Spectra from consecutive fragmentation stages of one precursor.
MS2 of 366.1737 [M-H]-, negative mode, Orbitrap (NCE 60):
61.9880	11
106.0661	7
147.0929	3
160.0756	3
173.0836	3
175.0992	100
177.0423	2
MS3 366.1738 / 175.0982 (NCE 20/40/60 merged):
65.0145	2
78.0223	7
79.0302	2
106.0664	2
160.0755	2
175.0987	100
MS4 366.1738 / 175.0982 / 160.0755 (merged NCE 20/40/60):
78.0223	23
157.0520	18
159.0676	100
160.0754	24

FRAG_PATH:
C20H21FN5O-, minus C11H10FNO gives C9H11N4-, minus CH3 gives C8H8N4-
1. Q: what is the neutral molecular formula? C20H22FN5O
2. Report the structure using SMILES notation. CC(C)c1nnc2ccc(NC(=O)NC3CC(c4cccc(F)c4)C3)cn12
